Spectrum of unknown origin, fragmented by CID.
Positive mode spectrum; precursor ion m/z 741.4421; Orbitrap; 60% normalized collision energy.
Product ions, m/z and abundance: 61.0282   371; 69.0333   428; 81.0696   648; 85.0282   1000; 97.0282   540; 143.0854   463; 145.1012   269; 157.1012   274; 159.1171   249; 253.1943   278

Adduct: [M+H-H2O]+
Precursor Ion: C39H65O13+
Formula: C39H66O14
Groups: alcohol; glycoside; steroid-type tetracycle
Smiles: CC(C)CCC1(O)OC2C(O)C3C4CCC5CC(OC6OC(CO)C(O)C(O)C6OC6OC(CO)C(O)C(O)C6O)CCC5(C)C4CCC3(C)C2C1C
Name: Anemarrhenasaponin I
